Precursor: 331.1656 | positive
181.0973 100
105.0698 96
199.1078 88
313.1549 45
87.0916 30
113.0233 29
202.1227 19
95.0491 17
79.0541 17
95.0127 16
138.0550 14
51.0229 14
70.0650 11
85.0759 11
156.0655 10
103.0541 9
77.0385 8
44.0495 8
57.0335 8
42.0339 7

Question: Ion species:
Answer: [M+H]+
Question: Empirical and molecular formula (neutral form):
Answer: C18H22N2O4
Question: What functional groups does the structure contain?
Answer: carboxylic acid, amide, benzene ring, piperazine
Question: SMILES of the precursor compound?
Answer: Cc1ccc(CC(=O)N2CCN(C(=O)C3CC3C(=O)O)CC2)cc1
Question: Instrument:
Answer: Orbitrap ID-X, MSn scans merged into one pseudo-MS2
Question: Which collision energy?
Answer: merged NCE 20/30/40/60
